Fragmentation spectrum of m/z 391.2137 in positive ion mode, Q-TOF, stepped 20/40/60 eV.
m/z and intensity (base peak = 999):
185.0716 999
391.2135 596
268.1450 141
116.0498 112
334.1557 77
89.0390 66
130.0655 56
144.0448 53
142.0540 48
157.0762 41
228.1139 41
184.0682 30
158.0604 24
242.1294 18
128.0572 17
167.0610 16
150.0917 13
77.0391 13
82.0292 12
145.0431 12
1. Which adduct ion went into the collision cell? [M+H]+
2. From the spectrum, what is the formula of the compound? C23H26N4O2
3. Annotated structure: COc1cccc(N2CCN(C(=O)c3cc(C)n(-c4ccccc4)n3)CC2C)c1
